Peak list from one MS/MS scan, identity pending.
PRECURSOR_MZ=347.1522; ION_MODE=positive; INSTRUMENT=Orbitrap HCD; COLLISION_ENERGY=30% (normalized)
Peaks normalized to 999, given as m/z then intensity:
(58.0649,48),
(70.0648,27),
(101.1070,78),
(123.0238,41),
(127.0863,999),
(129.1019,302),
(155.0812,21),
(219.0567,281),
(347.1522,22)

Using [M+H]+, the arithmetic 347.1522 - 1.0073 gives 346.1449 Da for M.
Mass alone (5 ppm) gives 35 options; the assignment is C17H19FN4O3, error +2.3 ppm, RDBE 10.
Breaking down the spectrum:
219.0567 C11H8FN2O2+, loss of C6H12N2O
129.1019 C6H13N2O+, loss of C11H7FN2O2
127.0863 C6H11N2O+, loss of C11H9FN2O2
101.1070 C5H13N2+, loss of C12H7FN2O3
58.0649 C3H8N+, loss of C14H12FN3O3
Likely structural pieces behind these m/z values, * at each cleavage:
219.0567 *C(=O)Nc1noc(-c2ccccc2F)c1C
129.1019 *N1CC(=O)N(C)C(C)C1
127.0863 *N1CC(=O)N(C)C(C)C1
58.0649 *C(C)N(*)C
Verdict: c1(C)c(NC(=O)N2CC(=O)N(C)C(C)C2)noc1-c1ccccc1F (formula C17H19FN4O3).
